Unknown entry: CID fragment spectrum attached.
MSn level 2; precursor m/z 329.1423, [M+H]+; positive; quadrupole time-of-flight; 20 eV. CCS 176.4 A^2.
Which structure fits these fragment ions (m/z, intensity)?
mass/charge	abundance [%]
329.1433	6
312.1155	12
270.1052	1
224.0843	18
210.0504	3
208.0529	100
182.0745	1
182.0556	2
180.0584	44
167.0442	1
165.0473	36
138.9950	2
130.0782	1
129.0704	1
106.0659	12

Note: [M+H]+ assumed; M = 329.1423 - 1.0073 = 328.1350 Da.
Got 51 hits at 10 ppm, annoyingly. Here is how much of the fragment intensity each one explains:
C14H18F2N4O3 +1.0 ppm, 99%
C19H21ClN2O +2.4 ppm, 97%
C18H21N2O2P +2.9 ppm, 97%
C8H19F2N8O2P +4.1 ppm, 99%
C19H21ClN2O or C14H18F2N4O3? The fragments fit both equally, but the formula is C19H21ClN2O (+2.4 ppm, RDBE 10).
Proposed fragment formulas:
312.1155 C19H19ClNO+, loss of ammonia (H3N)
224.0843 C12H15ClNO+, loss of C7H7N
208.0529 C11H11ClNO+, loss of C8H11N
180.0584 C10H11ClN+, loss of C9H11NO
165.0473 C10H10Cl+, loss of C9H12N2O
106.0659 C7H8N+, loss of C12H14ClNO
Result: 3-amino-1-[2-(4-chlorophenyl)pyrrolidin-1-yl]-3-phenylpropan-1-one | C19H21ClN2O | NC(CC(=O)N1CCCC1c1ccc(Cl)cc1)c1ccccc1
